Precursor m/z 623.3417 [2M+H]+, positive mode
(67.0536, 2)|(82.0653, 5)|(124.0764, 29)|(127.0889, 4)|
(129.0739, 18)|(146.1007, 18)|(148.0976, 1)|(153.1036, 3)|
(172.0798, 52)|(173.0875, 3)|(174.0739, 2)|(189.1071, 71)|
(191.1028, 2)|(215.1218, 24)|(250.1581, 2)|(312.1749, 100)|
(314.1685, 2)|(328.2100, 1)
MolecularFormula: C15H25N3O2S
What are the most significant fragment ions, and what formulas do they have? 215.1218 C10H19N2OS+; 189.1071 C8H17N2OS+; 172.0798 C8H14NOS+; 153.1036 C8H13N2O+; 146.1007 C7H16NS+; 129.0739 C7H13S+; 124.0764 C7H10NO+; 82.0653 C5H8N+
Proposed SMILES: CCSC1CCC(NC(=O)NC(C)c2c(C)noc2C)C1
MS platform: Bruker timsTOF Pro 2
Which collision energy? 20/40/60 eV combined
CCS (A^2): 249.2
